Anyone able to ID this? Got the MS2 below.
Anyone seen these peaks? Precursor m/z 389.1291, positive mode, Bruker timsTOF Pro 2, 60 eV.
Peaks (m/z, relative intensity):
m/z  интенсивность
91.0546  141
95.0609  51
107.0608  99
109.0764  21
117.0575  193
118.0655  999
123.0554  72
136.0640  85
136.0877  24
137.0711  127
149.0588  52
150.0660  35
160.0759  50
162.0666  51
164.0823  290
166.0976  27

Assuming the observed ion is [M+H]+, M is 389.1291 - 1.0073 = 388.1218 Da.
Mass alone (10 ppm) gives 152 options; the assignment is C18H20N4O4S, error +3.3 ppm, RDBE 11.
Here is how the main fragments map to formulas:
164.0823 C8H10N3O+, loss of C10H11NO3S
137.0711 C7H9N2O+, loss of C11H12N2O3S
136.0640 C7H8N2O+, loss of C11H13N2O3S
123.0554 C6H7N2O+, loss of C12H14N2O3S
118.0655 C8H8N+, loss of C10H13N3O4S
117.0575 C8H7N+, loss of C10H14N3O4S
107.0608 C6H7N2+, loss of C12H14N2O4S
95.0609 C5H7N2+, loss of C13H14N2O4S
91.0546 C7H7+, loss of C11H14N4O4S; benzyl/tropylium
Suggested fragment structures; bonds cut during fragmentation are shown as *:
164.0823 *N1CCc2c(ncn(C)c2=O)C1
118.0655 *c1ccc2c(c1)N(*)CC2
117.0575 *c1ccc2c(c1)N(*)CC2
What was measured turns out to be C1Cc2ccc(S(=O)(=O)N3CCc4c(ncn(C)c4=O)C3)cc2N1C(C)=O, i.e. C18H20N4O4S.
